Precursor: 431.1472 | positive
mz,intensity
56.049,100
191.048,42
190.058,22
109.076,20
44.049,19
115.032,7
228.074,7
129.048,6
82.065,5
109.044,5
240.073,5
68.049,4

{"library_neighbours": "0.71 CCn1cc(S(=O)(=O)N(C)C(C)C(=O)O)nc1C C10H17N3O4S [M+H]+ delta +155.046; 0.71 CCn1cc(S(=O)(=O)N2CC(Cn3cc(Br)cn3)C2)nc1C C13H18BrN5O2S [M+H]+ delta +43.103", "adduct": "[M+H]+", "neutral_mass": "430.1399", "candidate_formulas": "C17H21F3N6O2S (+0.1 ppm), C11H27Cl2F3N8S (-2.2 ppm), C22H18N6O4 (+2.3 ppm); 109 CHNOPSFCl formulas within 5 ppm", "formula": "C17H21F3N6O2S", "smiles": "CCn1cc(S(=O)(=O)N2CC3CN(c4nccc(C(F)(F)F)n4)CC3C2)nc1C", "instrument": "Orbitrap ID-X", "collision_energy": "60% (normalized)"}
